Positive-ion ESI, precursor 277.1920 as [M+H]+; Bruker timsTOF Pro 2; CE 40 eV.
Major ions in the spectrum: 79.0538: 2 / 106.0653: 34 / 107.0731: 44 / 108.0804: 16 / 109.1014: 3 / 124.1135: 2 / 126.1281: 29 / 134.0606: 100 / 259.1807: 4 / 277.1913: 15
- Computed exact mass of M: 276.1838
- Give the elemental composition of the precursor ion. C16H25N2O2+
- Note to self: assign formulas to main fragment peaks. 134.0606 C8H8NO+, 107.0731 C7H9N+, 106.0653 C7H8N+
- Composition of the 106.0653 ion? C7H8N+
- what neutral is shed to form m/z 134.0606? C8H17NO
- Which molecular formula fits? C16H24N2O2
- RDB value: 6
- Which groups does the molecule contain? amide, alcohol, pyridine
- Molecular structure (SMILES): Cc1ccc(CC(=O)N2CCC(O)CC(C)(C)C2)cn1
